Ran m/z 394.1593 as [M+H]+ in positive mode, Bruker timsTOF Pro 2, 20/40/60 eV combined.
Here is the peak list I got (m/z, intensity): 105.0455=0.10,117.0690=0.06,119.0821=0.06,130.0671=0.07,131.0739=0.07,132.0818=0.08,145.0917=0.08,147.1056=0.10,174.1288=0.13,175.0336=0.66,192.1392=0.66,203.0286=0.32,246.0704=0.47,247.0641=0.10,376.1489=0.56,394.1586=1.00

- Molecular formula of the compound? C22H23N3O2S
- Structure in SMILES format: s1cc(CC(=O)N2CCOC(c3ccc(CC)cc3)C2)nc1-c1cccnc1
